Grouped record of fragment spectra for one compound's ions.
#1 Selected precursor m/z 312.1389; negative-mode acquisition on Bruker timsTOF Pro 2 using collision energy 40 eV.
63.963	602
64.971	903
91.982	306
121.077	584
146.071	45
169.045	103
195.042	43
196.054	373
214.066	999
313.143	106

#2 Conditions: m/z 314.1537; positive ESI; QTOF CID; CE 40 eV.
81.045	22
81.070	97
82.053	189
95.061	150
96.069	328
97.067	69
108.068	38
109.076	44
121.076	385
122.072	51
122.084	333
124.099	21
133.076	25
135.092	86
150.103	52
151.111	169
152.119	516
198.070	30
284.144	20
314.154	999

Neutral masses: 313.1462 from 312.1389 as [M-H]-; 313.1464 from 314.1537 as [M+H]+.
1. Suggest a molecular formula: C14H23N3O3S
2. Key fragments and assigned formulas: from the [M+H]+ precursor, 152.119 C8H14N3+, 122.084 C7H10N2+, 121.076 C7H9N2+, 96.069 C5H8N2+, 82.053 C4H6N2+
3. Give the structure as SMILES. C1C(CNS(=O)(=O)CCC2CCCO2)CCc2nccn21
